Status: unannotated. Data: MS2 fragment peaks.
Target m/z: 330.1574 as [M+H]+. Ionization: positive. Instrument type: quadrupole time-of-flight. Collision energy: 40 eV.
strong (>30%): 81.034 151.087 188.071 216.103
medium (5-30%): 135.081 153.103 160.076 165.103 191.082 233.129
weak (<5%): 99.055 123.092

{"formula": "C16H19N5O3", "smiles": "CN1CC2C(CCCN2C(=O)c2ccc(Cn3ccnn3)o2)C1=O"}
